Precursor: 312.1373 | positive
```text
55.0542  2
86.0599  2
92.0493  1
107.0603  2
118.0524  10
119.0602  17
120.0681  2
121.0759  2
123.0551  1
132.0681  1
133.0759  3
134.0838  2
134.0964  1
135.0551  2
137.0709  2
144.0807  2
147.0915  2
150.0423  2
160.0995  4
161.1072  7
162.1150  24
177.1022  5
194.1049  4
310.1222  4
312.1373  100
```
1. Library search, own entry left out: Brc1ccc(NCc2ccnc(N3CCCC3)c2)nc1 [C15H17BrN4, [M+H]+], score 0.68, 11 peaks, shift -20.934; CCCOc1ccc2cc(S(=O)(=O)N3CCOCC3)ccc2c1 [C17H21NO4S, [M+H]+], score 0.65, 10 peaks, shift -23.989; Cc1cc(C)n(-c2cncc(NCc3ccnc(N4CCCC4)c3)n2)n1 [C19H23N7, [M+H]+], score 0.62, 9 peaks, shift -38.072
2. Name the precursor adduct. [M+H]+
3. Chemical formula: C14H21N3O3S
4. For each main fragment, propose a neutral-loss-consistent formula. 162.1150 C10H14N2+, 119.0602 C7H7N2+, 118.0524 C7H6N2+
5. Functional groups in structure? aniline nitrogen, sulfonamide, benzene ring, morpholine, pyrrolidine
6. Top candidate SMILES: Nc1cc(S(=O)(=O)N2CCOCC2)ccc1N1CCCC1
7. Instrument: Orbitrap ID-X
8. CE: NCE 15/20/45/60 merged
